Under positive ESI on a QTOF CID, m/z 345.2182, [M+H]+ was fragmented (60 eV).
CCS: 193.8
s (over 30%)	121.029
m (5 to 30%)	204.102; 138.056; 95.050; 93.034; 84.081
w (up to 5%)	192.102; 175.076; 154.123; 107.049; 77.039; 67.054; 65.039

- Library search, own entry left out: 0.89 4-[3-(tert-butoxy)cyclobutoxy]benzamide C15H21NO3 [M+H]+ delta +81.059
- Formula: C20H28N2O3
- Annotate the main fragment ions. 204.102 C12H14NO2+, 138.056 C7H8NO2+, 121.029 C7H5O2+, 95.050 C6H7O+, 93.034 C6H5O+, 84.081 C5H10N+, 67.054 C5H7+
- Substructures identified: amide, alcohol, tertiary amine, benzene ring, pyrrolidine
- Structure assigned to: 4-cyclobutoxy-N-[(1R,2S)-2-(3-hydroxypyrrolidin-1-yl)cyclopentyl]benzamide
- Propose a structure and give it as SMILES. O=C(NC1CCCC1N1CCC(O)C1)c1ccc(OC2CCC2)cc1
